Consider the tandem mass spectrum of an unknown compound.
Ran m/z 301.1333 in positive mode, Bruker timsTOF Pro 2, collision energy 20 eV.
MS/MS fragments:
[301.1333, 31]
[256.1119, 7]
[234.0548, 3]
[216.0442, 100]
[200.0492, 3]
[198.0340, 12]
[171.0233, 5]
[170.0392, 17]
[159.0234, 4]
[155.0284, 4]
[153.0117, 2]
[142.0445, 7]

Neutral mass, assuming [M+H]+: 301.1333 - 1.0073 = 300.1260 Da.
A 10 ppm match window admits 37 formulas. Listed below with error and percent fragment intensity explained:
C10H14F2N8O +0.5 ppm, 92%
C12H20N4O3S +1.4 ppm, 98%
C9H18F2N4O5 +5.0 ppm, 90%
Formula C12H20N4O3S matches the most product ion signal (+1.4 ppm, 5 rings plus double bonds).
The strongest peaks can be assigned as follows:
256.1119 C11H18N3O2S+, loss of formamide (or NH3 + CO) (CH3NO)
216.0442 C7H10N3O3S+, loss of C5H11N
198.0340 C7H8N3O2S+, loss of C5H13NO
171.0233 C6H7N2O2S+, loss of C6H14N2O
170.0392 C6H8N3OS+, loss of C6H13NO2
159.0234 C5H7N2O2S+, loss of C7H14N2O
155.0284 C6H7N2OS+, loss of C6H14N2O2
Hence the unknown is CCN(C1CC1)S(=O)(=O)c1c(C)nn(CC(N)=O)c1C, corresponding to C12H20N4O3S.
